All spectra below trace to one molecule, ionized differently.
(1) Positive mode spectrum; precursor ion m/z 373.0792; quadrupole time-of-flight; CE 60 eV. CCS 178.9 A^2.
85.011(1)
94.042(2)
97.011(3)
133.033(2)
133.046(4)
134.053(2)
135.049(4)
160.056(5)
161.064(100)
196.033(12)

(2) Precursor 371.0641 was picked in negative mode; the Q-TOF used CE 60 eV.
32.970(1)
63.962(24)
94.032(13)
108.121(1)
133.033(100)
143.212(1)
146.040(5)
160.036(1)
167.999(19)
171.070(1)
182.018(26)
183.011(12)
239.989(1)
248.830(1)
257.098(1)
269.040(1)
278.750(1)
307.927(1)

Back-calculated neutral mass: 372.0719 from 373.0792 as [M+H]+, 372.0714 from 371.0641 as [M-H]-.
{"formula": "C16H18ClFN2O3S", "fragments": "from the [M+H]+ precursor, 196.033 C10H8ClFN+; 160.056 C10H7FN+; 135.049 C5H11O2S+; 133.046 C9H6F+", "smiles": "O=S1(=O)CCCC(C(=O)NCCc2c[nH]c3cc(F)c(Cl)cc23)C1"}
